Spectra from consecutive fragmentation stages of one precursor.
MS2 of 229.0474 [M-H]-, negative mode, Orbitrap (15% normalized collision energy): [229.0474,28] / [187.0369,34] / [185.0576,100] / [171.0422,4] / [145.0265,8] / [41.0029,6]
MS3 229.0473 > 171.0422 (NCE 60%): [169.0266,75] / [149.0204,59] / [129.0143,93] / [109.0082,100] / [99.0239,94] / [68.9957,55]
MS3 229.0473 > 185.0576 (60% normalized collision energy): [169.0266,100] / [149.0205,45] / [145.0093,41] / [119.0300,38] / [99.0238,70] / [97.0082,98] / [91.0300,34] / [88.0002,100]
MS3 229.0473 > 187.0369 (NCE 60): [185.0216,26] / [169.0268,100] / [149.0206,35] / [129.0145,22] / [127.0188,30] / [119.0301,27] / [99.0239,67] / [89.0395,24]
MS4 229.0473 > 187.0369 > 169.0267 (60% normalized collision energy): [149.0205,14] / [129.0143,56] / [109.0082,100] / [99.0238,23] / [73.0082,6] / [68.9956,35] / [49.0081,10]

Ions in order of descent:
C11H8F3O2- -(C2H2O2)-> C9H6F3-
C11H8F3O2- -(CO2)-> C10H8F3-
C11H8F3O2- -(C2H2O)-> C9H6F3O- -(H2O)-> C9H4F3-
Formula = C11H9F3O2
Smiles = O=C(O)C1(c2cccc(C(F)(F)F)c2)CC1
